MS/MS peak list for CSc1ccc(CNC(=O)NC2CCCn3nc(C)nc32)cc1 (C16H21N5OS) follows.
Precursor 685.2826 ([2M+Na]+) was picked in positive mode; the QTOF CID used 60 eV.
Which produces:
ms2 = [(136.099, 2, "C8H12N2+"), (201.075, 4, "C8H10N4NaO+"), (201.079, 16), (354.136, 100, "C16H21N5NaOS+")]
Ion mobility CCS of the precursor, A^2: 248.2
